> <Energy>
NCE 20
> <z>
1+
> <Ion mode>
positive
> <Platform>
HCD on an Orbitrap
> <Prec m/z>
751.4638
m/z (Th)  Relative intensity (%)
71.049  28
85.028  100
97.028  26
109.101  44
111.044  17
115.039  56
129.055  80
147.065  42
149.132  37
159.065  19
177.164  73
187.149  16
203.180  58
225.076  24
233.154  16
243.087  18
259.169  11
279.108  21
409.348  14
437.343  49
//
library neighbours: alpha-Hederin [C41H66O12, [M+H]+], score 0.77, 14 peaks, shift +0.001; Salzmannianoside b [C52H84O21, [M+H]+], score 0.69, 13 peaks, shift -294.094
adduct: [M+H]+
formula: C41H66O12
fragments: 203.180 C15H23+, 177.164 C13H21+, 129.055 C6H9O3+, 115.039 C5H7O3+, 85.028 C4H5O2+
np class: Terpenoids; Triterpenoids; Lupane triterpenoids
smiles: C=C(C)C1CCC2(C(=O)O)CCC3(C)C(CCC4C5(C)CCC(OC6OCC(O)C(O)C6OC6OC(C)C(O)C(O)C6O)C(C)(CO)C5CCC43C)C12
name: Pulchinenoside A
